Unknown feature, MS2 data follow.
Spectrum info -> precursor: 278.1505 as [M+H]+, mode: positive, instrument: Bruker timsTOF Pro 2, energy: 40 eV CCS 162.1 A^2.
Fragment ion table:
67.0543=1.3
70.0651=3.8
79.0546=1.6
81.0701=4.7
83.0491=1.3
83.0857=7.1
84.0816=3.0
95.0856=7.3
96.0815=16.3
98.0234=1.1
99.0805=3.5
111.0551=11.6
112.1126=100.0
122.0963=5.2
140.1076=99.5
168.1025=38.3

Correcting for [M+H]+, the parent compound comes out at 278.1505 - 1.0073 = 277.1432 Da.
Formula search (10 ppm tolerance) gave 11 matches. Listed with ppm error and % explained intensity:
C11H20FN3O4 -2.0 ppm, 93%
C14H19N3O3 +2.1 ppm, 93%
C12H24NO4P -3.9 ppm, 93%
C8H20N7O2P +5.8 ppm, 93%
Rather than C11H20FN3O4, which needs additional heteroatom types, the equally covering C14H19N3O3 is selected (+2.1 ppm, RDBE 7).
Main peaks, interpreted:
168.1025 C9H14NO2+, loss of C5H6N2O
140.1076 C8H14NO+, loss of C6H6N2O2
122.0963 C8H12N+, loss of C6H8N2O3
112.1126 C7H14N+, loss of C7H6N2O3
111.0551 C5H7N2O+, loss of C9H13NO2
96.0815 C6H10N+, loss of C8H10N2O3
95.0856 C7H11+, loss of C7H9N3O3
83.0857 C6H11+, loss of C8H9N3O3
81.0701 C6H9+, loss of C8H11N3O3
Substructure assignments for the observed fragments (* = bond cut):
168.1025 *C(=O)CN1CCCCCCC1=O
140.1076 *CN1CCCCCCC1=O
111.0551 *Nc1ncccc1O
83.0857 *CCCCCC*
Compound: N-(3-hydroxypyridin-2-yl)-2-(2-oxoazocan-1-yl)acetamide. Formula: C14H19N3O3. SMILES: O=C(CN1CCCCCCC1=O)Nc1ncccc1O.
